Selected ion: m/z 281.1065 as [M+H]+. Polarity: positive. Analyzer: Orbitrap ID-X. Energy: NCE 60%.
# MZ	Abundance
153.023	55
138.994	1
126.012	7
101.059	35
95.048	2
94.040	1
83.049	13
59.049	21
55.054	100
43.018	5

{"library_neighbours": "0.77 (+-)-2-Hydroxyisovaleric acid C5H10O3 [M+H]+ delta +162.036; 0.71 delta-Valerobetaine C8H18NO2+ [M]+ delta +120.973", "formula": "C12H16N4O2S", "rdbe": "7", "groups": "ester; thioether; imidazole; pyrimidine", "smiles": "n1c(SC(C)CCC(=O)OCC)[nH]c2cncnc12"}
